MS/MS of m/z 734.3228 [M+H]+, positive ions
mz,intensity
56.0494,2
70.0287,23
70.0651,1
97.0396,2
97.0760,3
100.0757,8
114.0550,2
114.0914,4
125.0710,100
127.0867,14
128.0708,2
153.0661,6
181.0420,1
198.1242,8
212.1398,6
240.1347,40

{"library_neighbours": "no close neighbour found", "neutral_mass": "733.3162", "formula": "C40H49Cl2N5O4", "diagnostic_ions": "100.0757 = methylene-morpholinium", "class": "Phenylpropanoids and polyketides > Stilbenes", "groups": "amide, tertiary amine, urea, benzene ring, piperazine, morpholine, aryl chloride", "smiles": "CCOc1cc(C(C)(C)C)ccc1C1=NC(C)(c2ccc(Cl)cc2)C(C)(c2ccc(Cl)cc2)N1C(=O)N1CCN(CC(=O)N2CCOCC2)CC1", "instrument": "Orbitrap ID-X", "collision_energy": "stepped or merged NCE 20/30/45/60"}
